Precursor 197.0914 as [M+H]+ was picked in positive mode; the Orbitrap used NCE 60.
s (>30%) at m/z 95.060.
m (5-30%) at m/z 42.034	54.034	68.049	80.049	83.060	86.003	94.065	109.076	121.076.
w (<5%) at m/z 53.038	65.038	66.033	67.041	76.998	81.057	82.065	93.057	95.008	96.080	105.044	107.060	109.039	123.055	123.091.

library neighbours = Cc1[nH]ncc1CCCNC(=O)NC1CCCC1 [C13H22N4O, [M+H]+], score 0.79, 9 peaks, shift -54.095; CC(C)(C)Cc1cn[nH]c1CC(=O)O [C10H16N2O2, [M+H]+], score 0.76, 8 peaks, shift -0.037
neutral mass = 196.0848
formula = C9H12N2O3
fragments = 123.091 C7H11N2+; 121.076 C7H9N2+; 109.076 C6H9N2+; 109.039 C5H5N2O+; 95.060 C5H7N2+; 94.065 C6H8N+; 83.060 C4H7N2+; 80.049 C5H6N+
groups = carboxylic acid; pyrazole
smiles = Cn1cc(C2CCOC2C(=O)O)cn1
